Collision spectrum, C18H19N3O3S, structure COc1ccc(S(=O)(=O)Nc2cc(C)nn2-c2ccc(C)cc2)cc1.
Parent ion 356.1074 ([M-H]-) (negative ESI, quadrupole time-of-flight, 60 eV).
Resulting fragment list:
**+++ > 30 %** 92.0275; 108.0222; 131.0619
**++ 5–30 %** 107.0513; 130.0305; 156.0319
**+ ≤ 5 %** 63.9630; 102.0350; 155.9881; 171.0122
